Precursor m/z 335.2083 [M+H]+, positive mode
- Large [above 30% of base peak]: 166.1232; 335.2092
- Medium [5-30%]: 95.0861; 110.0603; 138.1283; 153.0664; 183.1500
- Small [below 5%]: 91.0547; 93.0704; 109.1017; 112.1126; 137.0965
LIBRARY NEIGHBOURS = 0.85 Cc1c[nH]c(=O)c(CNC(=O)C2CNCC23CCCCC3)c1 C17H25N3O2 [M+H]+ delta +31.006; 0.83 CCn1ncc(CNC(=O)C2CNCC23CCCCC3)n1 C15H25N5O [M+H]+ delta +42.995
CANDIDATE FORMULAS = C10H26N10OS (-0.5 ppm), C17H26N4O3 (+1.6 ppm), C15H28F2N4S (+2.2 ppm), C10H23FN10O2 (+6.2 ppm); 21 CHNOPSFCl formulas within 10 ppm
FORMULA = C17H26N4O3
FRAGMENTS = 183.1500 C10H19N2O+, 166.1232 C10H16NO+, 153.0664 C7H9N2O2+, 138.1283 C9H16N+, 95.0861 C7H11+
SMILES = CCn1cc(CNC(=O)C2CNCC23CCCCC3)c(=O)[nH]c1=O
INSTRUMENT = Bruker timsTOF Pro 2
COLLISION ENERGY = 20/40/60 eV combined
CCS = 184.7
